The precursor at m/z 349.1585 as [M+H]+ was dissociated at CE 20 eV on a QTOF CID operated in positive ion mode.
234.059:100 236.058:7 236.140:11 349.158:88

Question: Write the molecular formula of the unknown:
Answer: C18H24N2O3S
Question: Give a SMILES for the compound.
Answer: c1(CN2CC(C)OC(C)C2)csc(-c2ccc(OC)cc2OC)n1
